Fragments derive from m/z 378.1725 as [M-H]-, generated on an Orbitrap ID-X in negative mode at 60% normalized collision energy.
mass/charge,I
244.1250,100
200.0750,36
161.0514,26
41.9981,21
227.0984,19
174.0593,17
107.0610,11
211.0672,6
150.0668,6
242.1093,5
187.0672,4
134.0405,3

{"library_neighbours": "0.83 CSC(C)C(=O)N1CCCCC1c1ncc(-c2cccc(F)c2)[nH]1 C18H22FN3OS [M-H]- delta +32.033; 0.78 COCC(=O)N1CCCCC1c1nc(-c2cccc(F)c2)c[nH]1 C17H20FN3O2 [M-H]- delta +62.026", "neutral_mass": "379.1808", "formula": "C21H22FN5O", "fragments": "244.1250 C14H15FN3-; 200.0750 C12H9FN2-; 161.0514 C9H6FN2-", "smiles": "O=C(CCc1cncnc1)N1CCCCC1c1ncc(-c2cccc(F)c2)[nH]1"}
